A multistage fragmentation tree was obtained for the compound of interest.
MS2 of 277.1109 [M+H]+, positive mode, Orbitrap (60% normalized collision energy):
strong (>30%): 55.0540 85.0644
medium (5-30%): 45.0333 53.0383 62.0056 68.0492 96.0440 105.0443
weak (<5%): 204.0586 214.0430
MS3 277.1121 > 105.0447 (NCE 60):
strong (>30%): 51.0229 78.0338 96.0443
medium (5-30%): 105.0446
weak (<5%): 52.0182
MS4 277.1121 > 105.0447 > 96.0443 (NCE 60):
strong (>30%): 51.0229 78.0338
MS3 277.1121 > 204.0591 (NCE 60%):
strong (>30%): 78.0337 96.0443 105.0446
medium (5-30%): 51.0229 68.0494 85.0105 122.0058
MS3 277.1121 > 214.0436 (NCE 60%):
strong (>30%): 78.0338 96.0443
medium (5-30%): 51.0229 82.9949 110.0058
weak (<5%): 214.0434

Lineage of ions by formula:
C13H17N4OS+ -(C3H7NO)-> C10H10N3S+
C13H17N4OS+ -(C2H9NO)-> C11H8N3S+
1. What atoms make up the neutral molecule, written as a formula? C13H16N4OS
2. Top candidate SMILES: COC1CC(N(C)c2nnc(-c3ccccn3)s2)C1
